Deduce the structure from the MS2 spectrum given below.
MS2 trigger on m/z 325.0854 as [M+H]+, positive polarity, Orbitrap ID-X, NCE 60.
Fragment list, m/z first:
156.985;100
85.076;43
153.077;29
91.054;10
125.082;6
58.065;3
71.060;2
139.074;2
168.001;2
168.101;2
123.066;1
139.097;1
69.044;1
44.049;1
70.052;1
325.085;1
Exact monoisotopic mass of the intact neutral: 324.0789. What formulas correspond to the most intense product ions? 156.985 C7H3ClFO+; 153.077 C6H9N4O+; 125.082 C5H9N4+. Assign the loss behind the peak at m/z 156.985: C7H12N4O. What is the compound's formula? C14H14ClFN4O2. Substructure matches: amide, methoxy, aniline nitrogen, benzene ring, pyrimidine, aryl fluoride, aryl chloride. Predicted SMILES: COc1ncc(NC(=O)c2ccc(F)cc2Cl)c(N(C)C)n1.
